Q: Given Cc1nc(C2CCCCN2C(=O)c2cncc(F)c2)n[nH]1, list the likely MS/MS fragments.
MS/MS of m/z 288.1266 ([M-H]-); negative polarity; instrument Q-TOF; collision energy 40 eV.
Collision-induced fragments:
{"msms": [[96.026, 100, "C5H3FN-"], [148.088, 91, "C8H10N3-"], [191.094, 44, "C9H11N4O-"], [132.056, 42, "C7H6N3-"], [139.031, 25, "C6H4FN2O-"], [121.064, 24], [76.020, 9, "C5H2N-"], [122.072, 8, "C6H8N3-"], [95.048, 8, "C6H7O-"], [136.088, 8, "C7H10N3-"], [146.072, 7, "C8H8N3-"], [134.071, 2, "C7H8N3-"], [96.056, 2, "C4H6N3-"]]}
Collision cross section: 166.9
